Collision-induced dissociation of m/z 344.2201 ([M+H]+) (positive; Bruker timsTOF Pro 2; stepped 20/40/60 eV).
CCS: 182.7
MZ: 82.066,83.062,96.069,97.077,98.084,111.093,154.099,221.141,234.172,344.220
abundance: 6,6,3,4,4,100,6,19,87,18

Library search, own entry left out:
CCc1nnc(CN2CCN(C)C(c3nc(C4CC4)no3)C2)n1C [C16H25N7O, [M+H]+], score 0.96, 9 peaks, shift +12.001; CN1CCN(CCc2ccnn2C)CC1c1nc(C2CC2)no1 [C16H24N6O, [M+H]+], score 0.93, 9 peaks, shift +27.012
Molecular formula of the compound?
C17H25N7O
Interpreted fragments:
234.172 C12H20N5+; 221.141 C11H17N4O+; 154.099 C7H12N3O+; 111.093 C6H11N2+; 82.066 C5H8N+
Structure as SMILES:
C1CC1n1c(C)nnc1CN1CCN(C)C(c2nc(C3CC3)no2)C1
